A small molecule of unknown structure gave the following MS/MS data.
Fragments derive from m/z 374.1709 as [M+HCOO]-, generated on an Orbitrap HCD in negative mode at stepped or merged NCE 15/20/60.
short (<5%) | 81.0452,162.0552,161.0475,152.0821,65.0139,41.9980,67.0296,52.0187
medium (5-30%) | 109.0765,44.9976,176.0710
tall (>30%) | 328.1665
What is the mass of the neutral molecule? 329.1739. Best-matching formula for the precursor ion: C19H24N3O5-. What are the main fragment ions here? 328.1665 C18H22N3O3-; 176.0710 C10H10NO2-; 109.0765 C6H9N2-. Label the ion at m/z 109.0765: C6H9N2-. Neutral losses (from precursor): CH2O2 (formic acid from the adduct) to 328.1665. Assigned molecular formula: C18H23N3O3. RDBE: 9. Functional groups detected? amide, methoxy, benzene ring, pyrazole. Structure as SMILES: COc1cc2c(cc1OC)C(NC(=O)c1cc(C(C)C)[nH]n1)CC2.
